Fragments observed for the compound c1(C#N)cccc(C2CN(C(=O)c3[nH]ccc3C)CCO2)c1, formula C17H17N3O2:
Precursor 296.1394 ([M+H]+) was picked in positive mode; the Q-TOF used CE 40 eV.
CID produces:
# m/z	I(rel)	assignment
80.0503	0.11	C5H6N+
108.0451	1.00	C6H6NO+
116.0503	0.03	C8H6N+
128.0509	0.03	C9H6N+
130.0660	0.05	C9H8N+
143.0617	0.03	C9H7N2+
145.0767	0.04	C9H9N2+
146.0607	0.03	C9H8NO+
153.0463	0.02	C10H5N2+
169.0766	0.04	C11H9N2+
171.0923	0.06	C11H11N2+
189.1030	0.06	C11H13N2O+
Collision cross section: 169.8
